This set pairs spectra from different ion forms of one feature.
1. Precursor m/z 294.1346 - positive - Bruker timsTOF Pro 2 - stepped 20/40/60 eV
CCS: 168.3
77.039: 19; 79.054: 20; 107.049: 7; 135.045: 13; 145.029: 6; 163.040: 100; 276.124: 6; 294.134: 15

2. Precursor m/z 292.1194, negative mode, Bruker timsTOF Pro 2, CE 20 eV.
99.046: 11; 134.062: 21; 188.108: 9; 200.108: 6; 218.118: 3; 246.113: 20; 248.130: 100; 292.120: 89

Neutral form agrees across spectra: 293.1273 from 294.1346 as [M+H]+; 293.1267 from 292.1194 as [M-H]-.
What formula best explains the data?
C15H19NO5
What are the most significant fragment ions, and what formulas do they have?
from the [M-H]- precursor, 248.130 C14H18NO3-; 246.113 C14H16NO3-; 188.108 C12H14NO-; 134.062 C8H8NO-; 99.046 C5H7O2-
Suggested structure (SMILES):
Cc1c(C(=O)O)cccc1C(=O)NCC1(CO)CCOC1
